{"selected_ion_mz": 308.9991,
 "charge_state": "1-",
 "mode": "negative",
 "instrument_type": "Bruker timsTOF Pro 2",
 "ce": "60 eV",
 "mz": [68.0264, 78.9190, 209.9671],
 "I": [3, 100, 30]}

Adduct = [M-H]-
Neutral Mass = 310.0065
Formula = C11H11BrN4O2
Precursor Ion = C11H10BrN4O2-
Fragments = 78.9190 Br-; 68.0264 C2H2N3-
Smiles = COCC(=O)Nc1cc(Br)ccc1-n1cncn1
